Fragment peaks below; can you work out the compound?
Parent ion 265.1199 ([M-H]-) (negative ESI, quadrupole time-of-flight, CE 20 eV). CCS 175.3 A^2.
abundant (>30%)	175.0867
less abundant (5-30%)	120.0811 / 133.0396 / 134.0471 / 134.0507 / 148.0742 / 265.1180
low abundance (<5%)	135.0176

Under [M-H]-, neutral M equals 265.1199 + 1.0073 = 266.1272 Da.
17 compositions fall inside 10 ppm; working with C13H18N2O4 (+2.0 ppm; RDBE 6).
Candidate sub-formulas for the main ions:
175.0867 C10H11N2O-, loss of C3H6O3
135.0176 C6H3N2O2-, loss of C7H14O2
133.0396 C7H5N2O-, loss of C6H12O3
Likely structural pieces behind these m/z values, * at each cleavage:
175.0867 *c1cccc(NCC2(O)CC(*)C2)n1
135.0176 *Nc1cccc(C(=O)O)n1
133.0396 *CNc1cccc(C(*)=O)n1
Candidate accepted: CCOC1CC(O)(CNc2cccc(C(=O)O)n2)C1, C13H18N2O4.
This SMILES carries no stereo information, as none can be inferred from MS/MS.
